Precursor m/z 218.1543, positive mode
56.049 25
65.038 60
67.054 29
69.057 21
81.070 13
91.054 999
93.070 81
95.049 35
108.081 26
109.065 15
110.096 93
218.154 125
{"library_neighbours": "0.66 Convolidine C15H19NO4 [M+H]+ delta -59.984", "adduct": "[M+H]+", "candidate_formulas": "C14H19NO (+1.7 ppm), C11H20FNO2 (-3.6 ppm)", "formula": "C14H19NO", "groups": "primary amine; benzene ring", "smiles": "NC1C2CCCC2C1OCc1ccccc1", "instrument": "Orbitrap ID-X", "collision_energy": "NCE 20/30/60 merged"}
